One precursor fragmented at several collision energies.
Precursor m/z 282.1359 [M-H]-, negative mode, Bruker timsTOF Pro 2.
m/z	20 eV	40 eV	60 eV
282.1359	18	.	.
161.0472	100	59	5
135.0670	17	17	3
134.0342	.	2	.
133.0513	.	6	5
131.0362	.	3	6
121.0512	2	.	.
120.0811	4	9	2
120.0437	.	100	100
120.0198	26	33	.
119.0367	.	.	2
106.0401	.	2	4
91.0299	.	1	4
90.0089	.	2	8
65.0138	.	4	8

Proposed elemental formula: C15H17N5O
Structure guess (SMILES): Cc1ccc(C)c(NC(=O)Cn2nc(C)c(C#N)c2N)c1
